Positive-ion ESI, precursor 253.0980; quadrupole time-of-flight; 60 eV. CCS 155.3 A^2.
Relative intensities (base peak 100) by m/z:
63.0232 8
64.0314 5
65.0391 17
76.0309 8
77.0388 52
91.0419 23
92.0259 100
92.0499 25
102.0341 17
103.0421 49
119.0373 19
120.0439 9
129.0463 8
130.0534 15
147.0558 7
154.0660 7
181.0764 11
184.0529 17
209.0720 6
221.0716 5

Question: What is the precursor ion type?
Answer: [M+H]+
Question: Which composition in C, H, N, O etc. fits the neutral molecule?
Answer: C15H12N2O2
Question: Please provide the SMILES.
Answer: c1cccc(OC)c1Oc1ncnc2ccccc12
Question: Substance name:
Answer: 4-(2-methoxyphenoxy)quinazoline
